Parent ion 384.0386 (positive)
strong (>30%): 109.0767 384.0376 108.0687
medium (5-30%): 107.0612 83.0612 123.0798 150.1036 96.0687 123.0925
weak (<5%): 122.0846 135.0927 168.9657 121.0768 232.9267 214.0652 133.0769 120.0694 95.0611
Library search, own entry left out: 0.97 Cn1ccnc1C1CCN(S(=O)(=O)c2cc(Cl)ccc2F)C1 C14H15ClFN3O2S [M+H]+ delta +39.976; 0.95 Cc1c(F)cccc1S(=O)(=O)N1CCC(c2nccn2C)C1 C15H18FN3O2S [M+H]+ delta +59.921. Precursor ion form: [M+H]+. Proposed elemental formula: C15H18BrN3O2S. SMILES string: S(=O)(=O)(c1ccc(C)c(Br)c1)N1CCC(c2nccn2C)C1. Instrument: Bruker timsTOF Pro 2. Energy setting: 40 eV. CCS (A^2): 180.4.
